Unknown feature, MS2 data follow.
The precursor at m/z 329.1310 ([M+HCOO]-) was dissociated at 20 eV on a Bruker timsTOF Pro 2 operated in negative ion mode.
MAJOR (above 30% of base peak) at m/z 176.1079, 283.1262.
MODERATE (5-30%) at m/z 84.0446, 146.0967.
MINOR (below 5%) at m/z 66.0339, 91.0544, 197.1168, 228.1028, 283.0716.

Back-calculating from [M+HCOO]-, 329.1310 - 44.9982 yields a neutral mass of 284.1328 Da.
Mass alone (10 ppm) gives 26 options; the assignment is C14H18F2N2O2, error -2.9 ppm, RDBE 6.
Taking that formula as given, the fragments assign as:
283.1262 C14H17F2N2O2-, loss of formic acid from the adduct (CH2O2)
176.1079 C11H14NO-, loss of C4H5F2NO3
146.0967 C10H12N-, loss of C5H7F2NO4
84.0446 C4H6NO-, loss of C11H13F2NO3
The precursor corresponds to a C14H18F2N2O2 species with structure O=C(NCC(F)F)N1CCOC(Cc2ccccc2)C1.
